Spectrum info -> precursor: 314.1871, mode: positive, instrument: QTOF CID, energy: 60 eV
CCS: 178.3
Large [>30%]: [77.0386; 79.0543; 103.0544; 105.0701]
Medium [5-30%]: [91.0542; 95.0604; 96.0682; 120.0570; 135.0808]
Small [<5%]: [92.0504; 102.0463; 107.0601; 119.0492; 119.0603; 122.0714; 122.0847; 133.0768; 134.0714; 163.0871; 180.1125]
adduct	[M+H]+
formula	C18H23N3O2
rdbe	9
smiles	COc1ccccc1C(C)Nc1ccc(N2CCOCC2)cn1
